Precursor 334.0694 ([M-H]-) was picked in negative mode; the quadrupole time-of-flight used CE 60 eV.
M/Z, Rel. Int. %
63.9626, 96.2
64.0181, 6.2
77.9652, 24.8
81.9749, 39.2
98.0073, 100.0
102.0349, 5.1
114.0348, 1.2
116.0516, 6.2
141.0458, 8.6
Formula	C15H17N3O2S2
Smiles	Cc1cnc(C(C)(C)NS(=O)(=O)Cc2cccc(C#N)c2)s1
